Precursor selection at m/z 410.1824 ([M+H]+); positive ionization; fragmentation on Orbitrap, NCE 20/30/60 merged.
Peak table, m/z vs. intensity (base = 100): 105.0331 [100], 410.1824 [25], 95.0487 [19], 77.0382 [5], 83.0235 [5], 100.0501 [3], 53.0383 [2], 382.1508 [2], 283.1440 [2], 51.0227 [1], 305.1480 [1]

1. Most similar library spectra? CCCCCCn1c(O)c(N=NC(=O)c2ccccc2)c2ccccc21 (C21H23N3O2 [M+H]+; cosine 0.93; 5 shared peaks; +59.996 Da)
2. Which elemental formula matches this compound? C21H23N5O4
3. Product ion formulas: 105.0331 C7H5O+; 77.0382 C6H5+
4. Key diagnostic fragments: 105.0331 = benzoyl; 77.0382 = phenyl
5. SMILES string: CCOc1cc(Nc2nc(=O)[nH]nc2C)c(OCC)cc1NC(=O)c1ccccc1
